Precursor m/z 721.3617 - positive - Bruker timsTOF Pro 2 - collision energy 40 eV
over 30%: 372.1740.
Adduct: [2M+Na]+
Formula: C20H25F2NO2
Fragments: 372.1740 C20H25F2NNaO2+
Rdbe: 8
